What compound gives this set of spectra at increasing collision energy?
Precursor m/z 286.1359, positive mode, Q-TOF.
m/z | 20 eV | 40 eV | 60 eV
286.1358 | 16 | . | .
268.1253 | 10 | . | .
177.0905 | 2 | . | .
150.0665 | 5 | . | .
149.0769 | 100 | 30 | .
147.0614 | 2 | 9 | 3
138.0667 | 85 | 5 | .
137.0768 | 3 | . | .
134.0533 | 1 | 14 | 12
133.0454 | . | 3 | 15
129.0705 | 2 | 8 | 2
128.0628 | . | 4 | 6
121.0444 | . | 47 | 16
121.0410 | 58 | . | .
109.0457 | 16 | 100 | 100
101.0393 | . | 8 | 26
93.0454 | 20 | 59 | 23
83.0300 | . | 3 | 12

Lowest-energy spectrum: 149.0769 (C10H10F+) on top. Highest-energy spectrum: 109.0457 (C7H6F+) on top.
adduct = [M+H]+
fragments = 268.1253 C16H15FN3+, 149.0769 C10H10F+, 138.0667 C6H8N3O+, 134.0533 C9H7F+, 133.0454 C9H6F+, 121.0444 C8H6F+, 121.0410 C6H5N2O+, 109.0457 C7H6F+
formula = C16H16FN3O
smiles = Cc1cnc(C(=O)NCC2(c3ccc(F)cc3)CC2)cn1
